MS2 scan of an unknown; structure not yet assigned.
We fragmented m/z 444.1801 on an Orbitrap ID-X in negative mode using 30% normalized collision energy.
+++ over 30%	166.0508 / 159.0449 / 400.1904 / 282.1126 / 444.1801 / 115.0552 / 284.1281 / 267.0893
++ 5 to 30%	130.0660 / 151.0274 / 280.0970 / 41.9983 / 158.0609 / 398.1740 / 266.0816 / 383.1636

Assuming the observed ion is [M-H]-, M is 444.1801 + 1.0073 = 445.1874 Da.
Candidates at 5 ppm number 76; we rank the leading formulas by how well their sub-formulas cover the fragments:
C20H24FN7O4 0.0 ppm, 100%
C16H29ClN9O2P +0.8 ppm, 100%
C21H28N5O4P -1.2 ppm, 100%
C22H28ClN5O3 -1.6 ppm, 100%
C27H27NO5 -3.5 ppm, 100%
Parsimony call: C27H27NO5 (-3.5 ppm, RDBE 15) beats C20H24FN7O4, which covers the fragments equally but needs more heteroatom kinds.
Main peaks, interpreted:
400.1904 C26H26NO3-, loss of carbon dioxide (CO2)
284.1281 C17H18NO3-, loss of C10H8O2
282.1126 C17H16NO3-, loss of C10H10O2
280.0970 C17H14NO3-, loss of C10H12O2
267.0893 C16H13NO3-, loss of C11H13O2
166.0508 C8H8NO3-, loss of C19H18O2
159.0449 C10H7O2-, loss of C17H19NO3
130.0660 C9H8N-, loss of C18H18O5
115.0552 C9H7-, loss of C18H19NO5
Solution: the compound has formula C27H27NO5 and SMILES COc1ccc(C(=O)NC2(C(=O)O)Cc3ccccc3C2)cc1OCCc1cccc(C)c1.
